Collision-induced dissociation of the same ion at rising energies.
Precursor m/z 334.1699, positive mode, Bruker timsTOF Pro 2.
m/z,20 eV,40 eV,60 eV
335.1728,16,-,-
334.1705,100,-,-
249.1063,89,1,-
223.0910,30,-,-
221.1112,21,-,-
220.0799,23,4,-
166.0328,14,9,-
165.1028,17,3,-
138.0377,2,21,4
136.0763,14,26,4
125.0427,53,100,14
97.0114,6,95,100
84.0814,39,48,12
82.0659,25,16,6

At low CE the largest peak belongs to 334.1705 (C16H24N5OS+); by high CE, 97.0114 (C5H5S+) is largest.
Precursor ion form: [M+H]+. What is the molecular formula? C16H23N5OS. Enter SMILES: CCC(NC(=O)c1nnn(C2CCNCC2)c1C)c1cccs1. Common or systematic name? 5-methyl-1-(piperidin-4-yl)-N-[1-(thiophen-2-yl)propyl]-1H-1,2,3-triazole-4-carboxamide.
